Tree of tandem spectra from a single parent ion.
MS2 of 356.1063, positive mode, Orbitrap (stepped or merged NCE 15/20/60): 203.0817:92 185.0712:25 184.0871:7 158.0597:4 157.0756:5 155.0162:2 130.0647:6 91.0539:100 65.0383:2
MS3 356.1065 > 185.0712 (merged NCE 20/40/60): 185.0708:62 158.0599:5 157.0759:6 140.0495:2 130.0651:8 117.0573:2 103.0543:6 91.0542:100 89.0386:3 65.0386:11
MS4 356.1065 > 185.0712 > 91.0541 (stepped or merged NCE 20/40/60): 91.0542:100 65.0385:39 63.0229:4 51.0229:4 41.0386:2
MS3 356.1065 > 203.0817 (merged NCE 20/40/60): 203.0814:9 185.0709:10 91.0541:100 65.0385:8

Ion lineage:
C18H18N3O3S+ -(C7H9NO2S)-> C11H9N2O+ -(C4H2N2O)-> C7H7+
{"adduct": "[M+H]+", "formula": "C18H17N3O3S", "smiles": "Cc1ccc(S(=O)(=O)NC(=O)c2ccn(Cc3ccccc3)n2)cc1"}
